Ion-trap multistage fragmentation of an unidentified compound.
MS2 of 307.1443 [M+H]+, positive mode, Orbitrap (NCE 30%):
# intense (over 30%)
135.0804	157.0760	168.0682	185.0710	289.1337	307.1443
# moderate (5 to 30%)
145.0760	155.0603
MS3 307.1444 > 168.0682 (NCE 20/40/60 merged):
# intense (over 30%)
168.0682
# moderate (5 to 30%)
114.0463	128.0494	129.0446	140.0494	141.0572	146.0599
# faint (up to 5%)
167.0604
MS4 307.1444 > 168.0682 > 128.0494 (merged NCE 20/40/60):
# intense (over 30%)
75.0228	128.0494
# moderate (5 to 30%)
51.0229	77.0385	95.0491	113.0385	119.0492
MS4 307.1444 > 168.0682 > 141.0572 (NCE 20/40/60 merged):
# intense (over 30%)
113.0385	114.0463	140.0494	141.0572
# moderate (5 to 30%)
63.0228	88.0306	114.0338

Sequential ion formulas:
C19H19N2O2+ -(C8H11O2)-> C11H8N2+ -(C2H2N)-> C9H6N+
C19H19N2O2+ -(C8H11O2)-> C11H8N2+ -(CHN)-> C10H7N+
{"formula": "C19H18N2O2", "smiles": "Cc1cc(C)cc(OCC(=O)Nc2cccc3cccnc23)c1"}
